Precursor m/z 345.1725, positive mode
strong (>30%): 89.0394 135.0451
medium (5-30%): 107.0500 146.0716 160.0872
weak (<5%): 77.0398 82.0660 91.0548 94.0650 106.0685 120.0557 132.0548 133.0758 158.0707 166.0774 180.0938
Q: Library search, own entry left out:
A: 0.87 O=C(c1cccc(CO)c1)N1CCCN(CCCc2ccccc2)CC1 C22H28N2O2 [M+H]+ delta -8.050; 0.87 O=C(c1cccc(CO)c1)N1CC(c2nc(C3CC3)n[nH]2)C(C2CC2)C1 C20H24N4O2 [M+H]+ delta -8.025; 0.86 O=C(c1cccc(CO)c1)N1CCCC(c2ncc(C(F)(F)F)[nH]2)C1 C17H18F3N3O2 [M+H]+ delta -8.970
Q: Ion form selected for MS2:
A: [M+H]+
Q: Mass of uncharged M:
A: 344.1649
Q: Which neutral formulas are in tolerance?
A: C18H21FN4O2 (+1.1 ppm), C13H21F5N4O (+4.9 ppm), C10H26ClFN8S (-6.2 ppm), C18H26F2O2S (+8.9 ppm); 52 CHNOPSFCl formulas within 10 ppm
Q: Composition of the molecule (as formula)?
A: C18H21FN4O2
Q: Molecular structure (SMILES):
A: CN(CC1CC(F)CN1c1ccncn1)C(=O)c1cccc(CO)c1
Q: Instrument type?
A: Bruker timsTOF Pro 2
Q: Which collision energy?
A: 60 eV
Q: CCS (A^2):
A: 171.5
